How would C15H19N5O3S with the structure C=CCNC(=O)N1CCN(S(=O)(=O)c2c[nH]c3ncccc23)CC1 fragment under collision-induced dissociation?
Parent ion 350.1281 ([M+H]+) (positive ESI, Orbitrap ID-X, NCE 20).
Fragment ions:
mz,rel. int.
267.0908,1.00
203.1289,0.08
181.0066,0.05
149.0377,0.06
145.0394,0.05
119.0601,0.12
87.0915,0.08
85.0759,0.03
